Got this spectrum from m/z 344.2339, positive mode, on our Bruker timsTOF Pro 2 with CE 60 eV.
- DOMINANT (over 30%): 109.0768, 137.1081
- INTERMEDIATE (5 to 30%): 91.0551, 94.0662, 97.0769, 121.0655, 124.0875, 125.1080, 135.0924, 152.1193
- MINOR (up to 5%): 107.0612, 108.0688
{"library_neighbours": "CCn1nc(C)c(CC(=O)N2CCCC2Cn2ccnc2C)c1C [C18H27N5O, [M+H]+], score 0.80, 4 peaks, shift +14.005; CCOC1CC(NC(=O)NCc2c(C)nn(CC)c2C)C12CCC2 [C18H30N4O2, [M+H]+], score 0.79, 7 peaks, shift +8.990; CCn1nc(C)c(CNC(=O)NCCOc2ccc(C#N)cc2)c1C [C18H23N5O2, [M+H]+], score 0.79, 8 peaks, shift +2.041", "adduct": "[M+H]+", "formula": "C20H29N3O2", "fragments": "152.1193 C8H14N3+; 137.1081 C8H13N2+; 135.0924 C8H11N2+; 125.1080 C7H13N2+; 121.0655 C8H9O+; 109.0768 C6H9N2+; 97.0769 C5H9N2+; 91.0551 C7H7+", "smiles": "n1c(C)c(CNC(=O)C(C)(C)Cc2ccccc2OC)c(C)n1CC"}
